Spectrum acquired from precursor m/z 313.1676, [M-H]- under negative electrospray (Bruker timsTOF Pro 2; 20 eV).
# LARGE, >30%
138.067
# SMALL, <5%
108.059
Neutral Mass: 314.1743
Candidate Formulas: C11H28Cl2N6 (-1.2 ppm), C17H22N4O2 (+1.9 ppm), C16H26O6 (+6.2 ppm); 28 CHNOPSFCl formulas within 10 ppm
Formula: C17H22N4O2
Precursor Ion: C17H21N4O2-
Name: 3-[6-(methoxymethyl)pyrimidin-4-yl]-1-(4-phenylbutan-2-yl)urea
Smiles: COCc1cc(NC(=O)NC(C)CCc2ccccc2)ncn1
